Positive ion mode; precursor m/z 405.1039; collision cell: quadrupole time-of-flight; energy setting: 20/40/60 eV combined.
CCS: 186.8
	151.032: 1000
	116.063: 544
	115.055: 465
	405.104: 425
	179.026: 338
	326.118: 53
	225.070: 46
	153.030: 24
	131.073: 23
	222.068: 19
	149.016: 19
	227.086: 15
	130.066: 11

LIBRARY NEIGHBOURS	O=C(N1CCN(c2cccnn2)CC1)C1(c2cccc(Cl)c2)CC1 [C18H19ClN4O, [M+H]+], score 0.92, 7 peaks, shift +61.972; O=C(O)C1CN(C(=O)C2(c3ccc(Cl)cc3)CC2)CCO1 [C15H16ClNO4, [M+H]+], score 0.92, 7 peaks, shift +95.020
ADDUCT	[M+H]+
CANDIDATE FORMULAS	C20H18ClF5O (0.0 ppm), C20H21ClN2O3S (+1.2 ppm), C16H14F2N8OS (-3.2 ppm), C21H11F3N6 (-7.7 ppm); 216 CHNOPSFCl formulas within 10 ppm
FORMULA	C20H21ClN2O3S
FRAGMENTS	179.026 C10H8ClO+, 151.032 C9H8Cl+, 116.063 C9H8+, 115.055 C9H7+
GROUPS	amide; aniline nitrogen; sulfonamide; benzene ring; aryl chloride
SMILES	CS(=O)(=O)N1CCN(C(=O)C2(c3cccc(Cl)c3)CC2)Cc2ccccc21
